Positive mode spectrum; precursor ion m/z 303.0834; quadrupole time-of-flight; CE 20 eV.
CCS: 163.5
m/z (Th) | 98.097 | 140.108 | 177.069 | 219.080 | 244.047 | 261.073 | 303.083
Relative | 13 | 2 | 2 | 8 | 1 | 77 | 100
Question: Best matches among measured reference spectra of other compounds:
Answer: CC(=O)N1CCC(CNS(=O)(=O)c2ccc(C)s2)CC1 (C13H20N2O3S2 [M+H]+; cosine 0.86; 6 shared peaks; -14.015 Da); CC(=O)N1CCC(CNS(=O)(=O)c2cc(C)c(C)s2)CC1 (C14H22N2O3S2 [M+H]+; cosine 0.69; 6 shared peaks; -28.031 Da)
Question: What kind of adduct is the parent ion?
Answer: [M+H]+
Question: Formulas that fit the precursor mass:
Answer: C12H18N2O3S2 (+0.8 ppm), C9H14ClF3N4O2 (+1.3 ppm), C10H23O4PS2 (-4.7 ppm), C11H15ClN4O4 (-6.8 ppm); 61 CHNOPSFCl formulas within 10 ppm
Question: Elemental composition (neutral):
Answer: C12H18N2O3S2
Question: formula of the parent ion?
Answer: C12H19N2O3S2+
Question: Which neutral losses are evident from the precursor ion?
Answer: C2H2O (ketene) to 261.073
Question: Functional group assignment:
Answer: amide, sulfonamide, piperidine, thiophene
Question: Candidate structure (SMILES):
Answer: c1(S(=O)(=O)NCC2CCN(C(C)=O)CC2)cccs1
